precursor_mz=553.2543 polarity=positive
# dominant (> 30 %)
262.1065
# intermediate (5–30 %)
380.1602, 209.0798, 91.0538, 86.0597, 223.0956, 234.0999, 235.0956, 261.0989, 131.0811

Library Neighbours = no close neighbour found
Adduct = [M+Na]+
Neutral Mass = 530.2655
Candidate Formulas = C30H30N10 (-0.8 ppm), C25H38F3N4O3P (+3.2 ppm), C33H38O6 (-3.3 ppm), C34H36F2O3 (+3.4 ppm), C24H40F2N6OS2 (-4.2 ppm); 136 CHNOPSFCl formulas within 5 ppm
Formula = C30H30N10
Fragments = 380.1602 C20H19N7Na+; 235.0956 C12H12N4Na+; 223.0956 C11H12N4Na+; 209.0798 C10H10N4Na+; 91.0538 C7H7+
Smiles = c1ccc(Cn2cc(CN(Cc3cn(Cc4ccccc4)nn3)Cc3cn(Cc4ccccc4)nn3)nn2)cc1
Instrument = Orbitrap ID-X
Collision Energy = 60% (normalized)
